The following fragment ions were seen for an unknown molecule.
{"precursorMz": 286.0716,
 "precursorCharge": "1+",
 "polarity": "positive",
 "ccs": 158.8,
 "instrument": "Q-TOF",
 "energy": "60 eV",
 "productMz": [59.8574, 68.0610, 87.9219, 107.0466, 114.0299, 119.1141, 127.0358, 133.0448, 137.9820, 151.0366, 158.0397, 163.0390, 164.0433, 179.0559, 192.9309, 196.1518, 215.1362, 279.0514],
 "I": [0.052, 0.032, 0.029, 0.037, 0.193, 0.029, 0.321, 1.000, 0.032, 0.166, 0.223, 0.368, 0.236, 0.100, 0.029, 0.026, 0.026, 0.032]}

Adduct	[M+H-H2O]+
Formula	C13H15F2NO3S
Smiles	C1C(O)CC(c2cc(F)ccc2F)N1S(=O)(=O)C1CC1
